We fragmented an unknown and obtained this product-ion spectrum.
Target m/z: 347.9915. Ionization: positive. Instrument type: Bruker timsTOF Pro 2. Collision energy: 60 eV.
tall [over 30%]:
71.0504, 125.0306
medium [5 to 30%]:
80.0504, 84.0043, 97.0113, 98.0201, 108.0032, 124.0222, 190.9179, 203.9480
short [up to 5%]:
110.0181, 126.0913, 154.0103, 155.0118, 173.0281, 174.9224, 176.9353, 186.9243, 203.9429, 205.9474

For [M+H]+ the neutral molecule weighs 347.9915 - 1.0073 = 346.9842.
Allowing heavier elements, C12H14BrNO4S fits at +4.4 ppm (RDBE 6).
Candidate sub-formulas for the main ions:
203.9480 C6H7BrNS+, loss of C6H8O4
125.0306 C6H7NS+, loss of C6H8BrO4
124.0222 C6H6NS+, loss of C6H9BrO4
108.0032 C6H4S+, loss of C6H11BrNO4
98.0201 C5H6S+, loss of C7H9BrNO4
97.0113 C5H5S+, loss of C7H10BrNO4
84.0043 C4H4S+, loss of C8H11BrNO4
80.0504 C5H6N+, loss of C7H9BrO4S
71.0504 C4H7O+, loss of C8H8BrNO3S
Substructures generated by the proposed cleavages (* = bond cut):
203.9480 *NC(*)Cc1sccc1Br
98.0201 *Cc1sccc1*
97.0113 *Cc1sccc1*
84.0043 *c1ccsc1*
The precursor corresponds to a C12H14BrNO4S species with structure O=C(O)C(Cc1sccc1Br)NC(=O)C1CCCO1.
